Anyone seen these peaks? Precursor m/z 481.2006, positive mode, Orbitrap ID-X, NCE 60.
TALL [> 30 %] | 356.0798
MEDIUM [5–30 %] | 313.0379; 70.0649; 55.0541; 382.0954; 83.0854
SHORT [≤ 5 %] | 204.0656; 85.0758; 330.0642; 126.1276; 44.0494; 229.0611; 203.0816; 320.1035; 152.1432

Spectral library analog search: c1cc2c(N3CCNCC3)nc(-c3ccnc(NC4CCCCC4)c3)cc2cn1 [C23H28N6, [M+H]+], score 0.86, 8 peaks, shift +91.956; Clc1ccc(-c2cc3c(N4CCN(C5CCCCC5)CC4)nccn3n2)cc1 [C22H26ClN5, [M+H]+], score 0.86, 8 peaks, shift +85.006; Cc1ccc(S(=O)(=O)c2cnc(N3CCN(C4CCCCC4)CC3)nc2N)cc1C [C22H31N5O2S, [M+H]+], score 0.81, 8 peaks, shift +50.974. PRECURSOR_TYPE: [M+H]+. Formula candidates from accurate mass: C29H30F2O2S (-0.3 ppm), C23H32N2O7S (+0.6 ppm), C26H29ClN4O3 (+1.1 ppm), C12H34ClN10O4PS (+4.6 ppm); 146 CHNOPSFCl formulas within 5 ppm. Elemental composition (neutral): C26H29ClN4O3. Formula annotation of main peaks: 382.0954 C20H17ClN3O3+, 356.0798 C18H15ClN3O3+, 313.0379 C16H10ClN2O3+, 70.0649 C4H8N+, 55.0541 C4H7+. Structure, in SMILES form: n1c(N2CCN(C3CCCCC3)CC2)n(-c2ccc(Cl)cc2)c(=O)c2ccc(C(=O)OC)cc12. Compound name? methyl 3-(4-chlorophenyl)-2-(4-cyclohexylpiperazin-1-yl)-4-oxo-3,4-dihydroquinazoline-7-carboxylate.
